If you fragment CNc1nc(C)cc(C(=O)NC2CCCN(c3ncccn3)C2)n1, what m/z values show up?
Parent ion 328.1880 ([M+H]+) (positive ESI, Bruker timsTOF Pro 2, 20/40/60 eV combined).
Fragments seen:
79.0300(8.6) C4H3N2+; 81.0456(2.1) C4H5N2+
95.0610(2.1) C5H7N2+; 96.0565(3.2) C4H6N3+
106.0409(2.8) C5H4N3+; 108.0563(30.4) C5H6N3+
120.0563(2.4) C6H6N3+; 122.0723(2.7) C6H8N3+
134.0720(48.7) C7H8N3+; 160.0875(2.4) C9H10N3+
162.1033(100.0) C9H12N3+; 328.1890(80.0) C16H22N7O+
CCS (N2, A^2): 178.7
